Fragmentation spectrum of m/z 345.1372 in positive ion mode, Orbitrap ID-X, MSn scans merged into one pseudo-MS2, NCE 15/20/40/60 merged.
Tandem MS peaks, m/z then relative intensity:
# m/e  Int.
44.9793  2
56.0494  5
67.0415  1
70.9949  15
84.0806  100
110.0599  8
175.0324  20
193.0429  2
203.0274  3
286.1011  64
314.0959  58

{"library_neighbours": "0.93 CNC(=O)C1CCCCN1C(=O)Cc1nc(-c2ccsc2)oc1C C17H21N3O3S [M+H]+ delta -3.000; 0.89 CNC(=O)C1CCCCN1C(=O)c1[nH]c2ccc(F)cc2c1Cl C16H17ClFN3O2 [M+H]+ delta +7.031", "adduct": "[M+H]+", "formula": "C17H20N4O2S", "diagnostic_ions": "84.0806 = tetrahydropyridinium (piperidine type)", "rdbe": "10", "smiles": "CNC(=O)C1CCCCN1C(=O)Cc1csc(-c2cccnc2)n1"}
